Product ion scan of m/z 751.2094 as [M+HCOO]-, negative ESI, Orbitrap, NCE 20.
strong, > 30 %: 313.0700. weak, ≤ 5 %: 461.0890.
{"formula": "C33H38O17", "fragments": "461.0890 C25H17O9-", "rdbe": "15"}
